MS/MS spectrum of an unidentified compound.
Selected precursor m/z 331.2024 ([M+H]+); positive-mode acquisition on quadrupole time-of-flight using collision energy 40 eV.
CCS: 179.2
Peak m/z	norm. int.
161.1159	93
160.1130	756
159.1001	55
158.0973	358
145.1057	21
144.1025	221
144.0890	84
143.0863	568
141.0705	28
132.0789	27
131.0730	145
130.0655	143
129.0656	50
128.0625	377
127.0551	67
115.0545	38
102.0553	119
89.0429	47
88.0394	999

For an [M+H]+ ion, the uncharged species has mass 331.2024 - 1.0073 = 330.1951 Da.
The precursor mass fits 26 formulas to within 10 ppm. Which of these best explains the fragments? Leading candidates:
C10H28FN6O3P +2.0 ppm, 77%
C19H26N2O3 +2.4 ppm, 92%
C9H24F2N8O3 +3.6 ppm, 76%
C13H27N6O2P +5.5 ppm, 69%
C12H23FN8O2 +7.0 ppm, 69%
C19H26N2O3 was retained as the molecular formula: +2.4 ppm, RDBE 8, best fragment agreement.
Main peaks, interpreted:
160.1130 C11H14N+, loss of C8H13NO3
158.0973 C11H12N+, loss of C8H15NO3
144.1025 C7H14NO2+, loss of C12H13NO
143.0863 C11H11+, loss of C8H16N2O3
131.0730 C9H9N+, loss of C10H18NO3
128.0625 C10H8+, loss of C9H19N2O3
88.0394 C3H6NO2+, loss of C16H21NO
Fragmentation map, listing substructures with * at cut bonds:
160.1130 *N1Cc2ccccc2C2(CC2)C1
158.0973 *N1Cc2ccccc2C2(CC2)C1
144.1025 *C(CC(C)C)NC(=O)OC
143.0863 *Cc1ccccc1C1(C*)CC1
The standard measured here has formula C19H26N2O3 and structure COC(=O)NC(CC(C)C)C(=O)N1Cc2ccccc2C2(CC2)C1.
